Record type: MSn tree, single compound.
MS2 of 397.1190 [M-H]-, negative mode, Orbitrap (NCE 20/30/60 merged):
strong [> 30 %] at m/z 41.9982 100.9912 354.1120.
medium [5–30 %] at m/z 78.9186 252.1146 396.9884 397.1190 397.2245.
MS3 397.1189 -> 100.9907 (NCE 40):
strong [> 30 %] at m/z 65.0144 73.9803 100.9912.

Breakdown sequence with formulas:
C19H18ClN6O2- -(C16H16N4O2)-> C3H2ClN2-
formula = C19H19ClN6O2
smiles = Cn1ncc2c1CCN(C(=O)c1ccc(Cn3cc(Cl)cn3)cc1)C2C(N)=O
